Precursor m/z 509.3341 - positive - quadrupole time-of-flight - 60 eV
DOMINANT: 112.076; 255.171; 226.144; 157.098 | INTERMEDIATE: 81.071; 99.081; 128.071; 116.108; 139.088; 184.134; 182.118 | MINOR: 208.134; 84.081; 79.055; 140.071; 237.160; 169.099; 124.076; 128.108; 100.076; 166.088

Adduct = [2M+H]+
Neutral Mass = 254.1630
Formula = C13H22N2O3
Fragments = 255.171 C13H23N2O3+; 226.144 C12H20NO3+; 112.076 C6H10NO+
Smiles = CC1(C(=O)NC2CCCOCC2)CCC(=O)NC1
